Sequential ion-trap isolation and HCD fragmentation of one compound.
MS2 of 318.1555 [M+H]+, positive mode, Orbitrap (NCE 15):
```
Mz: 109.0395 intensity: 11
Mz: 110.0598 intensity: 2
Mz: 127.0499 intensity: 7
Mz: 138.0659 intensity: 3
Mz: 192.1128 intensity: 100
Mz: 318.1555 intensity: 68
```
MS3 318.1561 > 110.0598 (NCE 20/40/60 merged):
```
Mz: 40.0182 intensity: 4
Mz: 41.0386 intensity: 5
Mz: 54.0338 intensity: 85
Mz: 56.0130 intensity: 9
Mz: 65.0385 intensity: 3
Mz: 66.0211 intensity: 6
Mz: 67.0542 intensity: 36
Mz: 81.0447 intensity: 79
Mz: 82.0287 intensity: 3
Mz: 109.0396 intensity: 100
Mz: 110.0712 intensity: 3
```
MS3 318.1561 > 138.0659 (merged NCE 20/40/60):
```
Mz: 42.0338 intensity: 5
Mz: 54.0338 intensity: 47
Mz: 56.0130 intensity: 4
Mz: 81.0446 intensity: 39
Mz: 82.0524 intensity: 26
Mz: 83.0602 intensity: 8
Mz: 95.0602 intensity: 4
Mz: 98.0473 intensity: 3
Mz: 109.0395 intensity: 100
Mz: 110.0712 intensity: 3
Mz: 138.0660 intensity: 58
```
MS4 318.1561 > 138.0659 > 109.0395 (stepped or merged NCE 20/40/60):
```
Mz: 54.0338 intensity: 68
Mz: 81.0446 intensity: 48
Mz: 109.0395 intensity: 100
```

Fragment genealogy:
C15H20N5O3+ -(C9H12N4O2)-> C6H8NO+
C15H20N5O3+ -(C9H12N2O2)-> C6H8N3O+ -(CH3N)-> C5H5N2O+
Question: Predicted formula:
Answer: C15H19N5O3
Question: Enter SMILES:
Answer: COc1cnc(OC2CCN(C(=O)c3cncn3C)CC2)nc1
